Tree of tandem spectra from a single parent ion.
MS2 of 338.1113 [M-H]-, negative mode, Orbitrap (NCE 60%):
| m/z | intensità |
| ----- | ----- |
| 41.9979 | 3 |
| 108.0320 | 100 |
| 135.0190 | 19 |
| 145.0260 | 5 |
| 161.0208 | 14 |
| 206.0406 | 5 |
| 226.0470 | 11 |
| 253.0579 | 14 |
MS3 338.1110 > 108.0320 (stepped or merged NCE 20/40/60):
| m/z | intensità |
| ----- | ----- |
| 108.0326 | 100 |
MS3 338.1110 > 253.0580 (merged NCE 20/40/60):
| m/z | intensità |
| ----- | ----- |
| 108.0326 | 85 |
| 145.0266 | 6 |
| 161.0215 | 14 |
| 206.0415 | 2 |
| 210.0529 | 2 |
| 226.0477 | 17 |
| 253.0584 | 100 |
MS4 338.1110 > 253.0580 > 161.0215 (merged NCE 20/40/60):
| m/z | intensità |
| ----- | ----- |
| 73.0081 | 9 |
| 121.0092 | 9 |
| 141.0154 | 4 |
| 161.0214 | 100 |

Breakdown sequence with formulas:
C16H15F3N3O2- -(C11H11F3NO)-> C5H4N2O-
Identify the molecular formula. C16H16F3N3O2. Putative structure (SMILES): CC(N)CC(=O)Nc1ccc(Oc2ccc(C(F)(F)F)cc2)nc1.
